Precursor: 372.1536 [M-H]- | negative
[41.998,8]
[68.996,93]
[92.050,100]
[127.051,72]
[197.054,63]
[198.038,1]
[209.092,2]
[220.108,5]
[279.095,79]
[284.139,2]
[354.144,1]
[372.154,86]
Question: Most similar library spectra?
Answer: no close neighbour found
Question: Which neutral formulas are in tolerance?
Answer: C13H21F2N9S (0.0 ppm), C23H23N3S (-1.1 ppm), C17H22F3N3O3 (-1.2 ppm), C10H19F4N9O2 (+2.9 ppm); 40 CHNOPSFCl formulas within 5 ppm
Question: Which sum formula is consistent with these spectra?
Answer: C17H22F3N3O3
Question: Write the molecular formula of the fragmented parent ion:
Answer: C17H21F3N3O3-
Question: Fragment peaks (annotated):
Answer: 127.051 C5H7N2O2-, 92.050 C6H6N-, 68.996 CF3-, 41.998 CNO-
Question: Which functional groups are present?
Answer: amide; alcohol; pyridine; piperidine; trifluoromethyl
Question: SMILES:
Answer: CC(C)(NC(=O)C(F)(F)F)C(=O)N1CCC(O)(Cc2ccccn2)CC1
Question: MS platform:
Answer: Orbitrap ID-X
Question: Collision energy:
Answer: merged NCE 20/30/60
